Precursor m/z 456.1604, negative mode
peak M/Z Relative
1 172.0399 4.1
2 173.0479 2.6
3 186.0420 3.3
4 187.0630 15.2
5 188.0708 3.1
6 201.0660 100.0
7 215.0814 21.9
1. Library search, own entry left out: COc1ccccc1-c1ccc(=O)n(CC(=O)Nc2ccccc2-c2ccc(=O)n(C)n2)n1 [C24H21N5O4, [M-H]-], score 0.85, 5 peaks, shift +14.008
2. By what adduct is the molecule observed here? [M-H]-
3. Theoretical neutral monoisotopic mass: 457.1671
4. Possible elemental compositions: C23H25ClFN5O2 (-0.9 ppm), C23H27N3O5S (+1.2 ppm), C19H34F2NO3PS2 (-2.0 ppm), C25H29Cl2N3O (-2.4 ppm), C15H31N5O7S2 (+2.6 ppm); 111 CHNOPSFCl formulas within 5 ppm
5. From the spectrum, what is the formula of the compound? C23H27N3O5S
6. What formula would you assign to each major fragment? 201.0660 C11H9N2O2-
7. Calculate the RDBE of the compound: 12
8. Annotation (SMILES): COc1ccc(-c2ccc(=O)n(CCNS(=O)(=O)c3cc(C)c(OC)c(C)c3C)n2)cc1
9. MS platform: Orbitrap ID-X
10. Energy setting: 30% (normalized)
